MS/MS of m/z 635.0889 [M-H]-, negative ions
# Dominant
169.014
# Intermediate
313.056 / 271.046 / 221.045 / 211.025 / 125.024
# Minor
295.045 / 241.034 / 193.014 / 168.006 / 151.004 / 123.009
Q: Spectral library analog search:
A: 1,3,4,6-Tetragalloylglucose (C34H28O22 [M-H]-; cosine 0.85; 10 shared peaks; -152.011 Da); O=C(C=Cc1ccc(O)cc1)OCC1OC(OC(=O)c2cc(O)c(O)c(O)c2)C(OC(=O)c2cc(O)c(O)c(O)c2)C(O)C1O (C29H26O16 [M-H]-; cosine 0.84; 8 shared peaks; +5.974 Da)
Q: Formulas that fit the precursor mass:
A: C27H24O18 (-0.1 ppm), C22H33Cl2F2N4O5PS2 (-2.1 ppm), C27H26FN2O11PS (-2.7 ppm), C26H24F3N6O4PS2 (-4.5 ppm); 631 CHNOPSFCl formulas within 5 ppm
Q: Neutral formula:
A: C27H24O18
Q: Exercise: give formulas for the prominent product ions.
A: 313.056 C13H13O9-, 271.046 C11H11O8-, 221.045 C11H9O5-, 211.025 C9H7O6-, 193.014 C9H5O5-, 169.014 C7H5O5-, 168.006 C7H4O5-, 125.024 C6H5O3-
Q: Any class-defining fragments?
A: 169.014 = gallate
Q: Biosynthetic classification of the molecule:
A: Shikimates and Phenylpropanoids; Phenolic acids (C6-C1); Gallotannins
Q: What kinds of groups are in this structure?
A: ester; phenol; alcohol; benzene ring
Q: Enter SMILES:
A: O=C(OCC1OC(OC(=O)c2cc(O)c(O)c(O)c2)C(O)C(OC(=O)c2cc(O)c(O)c(O)c2)C1O)c1cc(O)c(O)c(O)c1
Q: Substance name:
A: 1,3,6-Tris-o-(3,4,5-trihydroxybenzoyl)hexopyranose
Q: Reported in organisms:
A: Euphorbia lunulata, Euphorbia fischeriana, among others
Q: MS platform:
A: Orbitrap ID-X
Q: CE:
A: NCE 45
